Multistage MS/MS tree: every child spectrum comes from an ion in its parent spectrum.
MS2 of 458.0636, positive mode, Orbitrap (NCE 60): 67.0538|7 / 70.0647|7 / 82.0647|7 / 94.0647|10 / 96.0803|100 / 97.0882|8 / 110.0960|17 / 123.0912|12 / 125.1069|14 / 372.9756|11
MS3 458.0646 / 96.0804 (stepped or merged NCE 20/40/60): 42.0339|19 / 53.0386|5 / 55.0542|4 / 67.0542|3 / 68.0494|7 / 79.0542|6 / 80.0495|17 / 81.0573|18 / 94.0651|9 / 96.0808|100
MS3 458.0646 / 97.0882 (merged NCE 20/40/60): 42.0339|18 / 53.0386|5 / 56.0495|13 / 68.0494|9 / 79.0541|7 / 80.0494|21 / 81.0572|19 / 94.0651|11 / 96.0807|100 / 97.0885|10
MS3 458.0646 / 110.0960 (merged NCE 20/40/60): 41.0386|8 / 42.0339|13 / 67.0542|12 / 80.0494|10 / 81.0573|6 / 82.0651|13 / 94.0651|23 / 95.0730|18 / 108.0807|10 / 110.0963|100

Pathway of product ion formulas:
C20H21BrN5OS+, minus C14H11BrN4OS gives C6H10N+
C20H21BrN5OS+, minus C14H10BrN4OS gives C6H11N+
adduct: [M+H]+
formula: C20H20BrN5OS
smiles: COc1c(-c2nn3c(C4CCN(C)CC4)nnc3s2)cc2ccccc2c1Br
